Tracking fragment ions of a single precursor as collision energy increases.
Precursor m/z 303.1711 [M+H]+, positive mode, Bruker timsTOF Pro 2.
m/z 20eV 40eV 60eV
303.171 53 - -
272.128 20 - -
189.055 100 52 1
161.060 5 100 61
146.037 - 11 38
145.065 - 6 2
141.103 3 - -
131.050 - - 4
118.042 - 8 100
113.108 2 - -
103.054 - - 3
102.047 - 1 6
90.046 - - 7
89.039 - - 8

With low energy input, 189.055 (C11H9O3+) is the prominent product ion; with high energy input, 118.042 (C8H6O+) is.
FRAGMENTS	272.128 C16H18NO3+; 189.055 C11H9O3+; 161.060 C10H9O2+; 146.037 C9H6O2+; 118.042 C8H6O+
FORMULA	C17H22N2O3
SMILES	C1=C(C(=O)N2CCCC(NC)C2)COc2ccc(OC)cc21
NAME	1-(6-methoxy-2H-chromene-3-carbonyl)-N-methylpiperidin-3-amine
